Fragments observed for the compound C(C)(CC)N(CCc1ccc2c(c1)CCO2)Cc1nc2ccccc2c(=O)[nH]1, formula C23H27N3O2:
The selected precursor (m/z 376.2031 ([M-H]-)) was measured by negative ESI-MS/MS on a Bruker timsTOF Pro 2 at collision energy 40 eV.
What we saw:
[136.0206: 22.2; 158.0466: 100.0; 186.0664: 75.0; 193.0430: 10.2; 230.1293: 97.2; 231.1284: 8.8; 232.0900: 21.1; 258.1035: 10.7 = C17H12N3-; 274.1359: 80.5 = C18H16N3-; 376.2043: 56.2 = C23H26N3O2-]
Collision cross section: 192.7
